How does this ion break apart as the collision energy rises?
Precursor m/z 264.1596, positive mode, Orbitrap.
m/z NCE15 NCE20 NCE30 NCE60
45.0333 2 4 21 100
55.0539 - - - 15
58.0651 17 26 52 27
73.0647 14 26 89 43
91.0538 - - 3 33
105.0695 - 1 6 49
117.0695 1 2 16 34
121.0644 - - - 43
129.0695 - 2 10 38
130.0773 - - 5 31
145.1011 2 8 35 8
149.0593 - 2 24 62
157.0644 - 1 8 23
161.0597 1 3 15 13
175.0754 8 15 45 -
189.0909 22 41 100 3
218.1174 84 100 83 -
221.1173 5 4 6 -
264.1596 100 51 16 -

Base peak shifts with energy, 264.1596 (C15H22NO3+) first, then 45.0333 (C2H5O+) at the top of the ramp.
1. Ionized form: [M+H]+
2. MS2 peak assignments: 218.1174 C13H16NO2+; 189.0909 C12H13O2+; 175.0754 C11H11O2+; 161.0597 C10H9O2+; 157.0644 C11H9O+; 149.0593 C9H9O2+; 145.1011 C11H13+; 130.0773 C10H10+
3. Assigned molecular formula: C15H21NO3
4. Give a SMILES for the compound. CCOC1CCNC(c2ccc(C(=O)OC)cc2)C1
